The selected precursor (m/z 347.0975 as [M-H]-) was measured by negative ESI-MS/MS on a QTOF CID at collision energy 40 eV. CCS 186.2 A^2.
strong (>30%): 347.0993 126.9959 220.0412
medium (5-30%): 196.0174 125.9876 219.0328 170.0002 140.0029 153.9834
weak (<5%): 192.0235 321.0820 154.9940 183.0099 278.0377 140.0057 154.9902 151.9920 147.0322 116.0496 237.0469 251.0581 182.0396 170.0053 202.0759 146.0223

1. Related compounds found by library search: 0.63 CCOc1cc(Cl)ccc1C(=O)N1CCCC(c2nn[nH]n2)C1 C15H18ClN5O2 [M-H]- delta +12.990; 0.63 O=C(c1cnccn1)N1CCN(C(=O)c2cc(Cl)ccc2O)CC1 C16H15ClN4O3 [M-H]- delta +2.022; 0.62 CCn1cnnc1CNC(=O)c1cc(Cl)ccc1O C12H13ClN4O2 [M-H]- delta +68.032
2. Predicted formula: C18H18ClFN2O2
3. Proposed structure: O=C(c1cc(Cl)ccc1O)N1CCN(Cc2ccccc2F)CC1
